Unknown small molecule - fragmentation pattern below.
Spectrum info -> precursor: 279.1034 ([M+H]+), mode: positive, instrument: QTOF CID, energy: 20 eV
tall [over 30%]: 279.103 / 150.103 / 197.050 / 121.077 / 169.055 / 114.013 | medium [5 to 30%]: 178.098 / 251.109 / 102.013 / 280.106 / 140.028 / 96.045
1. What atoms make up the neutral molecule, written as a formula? C11H14N6OS
2. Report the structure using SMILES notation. Cc1cnn(C2CN(CC(=O)Nc3nncs3)C2)c1
